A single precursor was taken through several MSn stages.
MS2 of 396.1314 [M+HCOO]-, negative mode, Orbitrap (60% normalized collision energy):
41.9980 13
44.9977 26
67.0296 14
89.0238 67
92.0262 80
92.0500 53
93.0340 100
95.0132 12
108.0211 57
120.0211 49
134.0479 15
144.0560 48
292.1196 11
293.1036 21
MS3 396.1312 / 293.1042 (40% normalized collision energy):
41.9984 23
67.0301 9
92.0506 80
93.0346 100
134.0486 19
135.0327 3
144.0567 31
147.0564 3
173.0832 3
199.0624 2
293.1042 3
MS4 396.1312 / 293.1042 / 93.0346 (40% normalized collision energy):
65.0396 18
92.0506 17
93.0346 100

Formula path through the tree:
C19H18N5O5-, minus C3H5NO3 gives C16H13N4O2-, minus C10H8N4O gives C6H5O-
FORMULA: C18H17N5O3
SMILES: NC(=O)COc1ccc(C(=O)NCc2ccnc(-n3ccnc3)c2)cc1
